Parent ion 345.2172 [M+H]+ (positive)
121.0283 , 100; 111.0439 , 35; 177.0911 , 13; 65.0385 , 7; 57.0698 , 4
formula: C20H28N2O3
fragments: 177.0911 C11H13O2+, 121.0283 C7H5O2+, 65.0385 C5H5+, 57.0698 C4H9+
diagnostic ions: 57.0698 = butyl cation
smiles: C1CCC(C2CNC(=O)C2)N(C(=O)c2cccc(OCC(C)C)c2)C1
instrument: Orbitrap ID-X
collision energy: NCE 60%
